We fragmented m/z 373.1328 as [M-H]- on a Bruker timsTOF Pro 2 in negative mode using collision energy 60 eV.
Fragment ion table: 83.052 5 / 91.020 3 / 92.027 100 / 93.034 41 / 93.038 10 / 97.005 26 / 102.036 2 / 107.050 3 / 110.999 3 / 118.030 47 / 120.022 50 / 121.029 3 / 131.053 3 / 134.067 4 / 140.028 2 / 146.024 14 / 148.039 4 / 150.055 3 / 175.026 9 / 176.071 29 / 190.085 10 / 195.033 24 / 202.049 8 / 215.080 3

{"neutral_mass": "374.1397", "candidate_formulas": "C11H16F6N8 (-0.4 ppm), C20H23ClN2O3 (+1.0 ppm), C14H24ClN6O2P (+3.7 ppm); 108 CHNOPSFCl formulas within 10 ppm", "formula": "C20H23ClN2O3", "precursor_ion": "C20H22ClN2O3-", "fragments": "176.071 C10H10NO2-; 118.030 C7H4NO-; 93.034 C6H5O-", "smiles": "COc1ccc(C(=O)NC(C(=O)NCc2cccc(Cl)c2)C(C)C)cc1", "name": "(2S)-N-[(3-chlorophenyl)methyl]-2-[(4-methoxyphenyl)formamido]-3-methylbutanamide"}
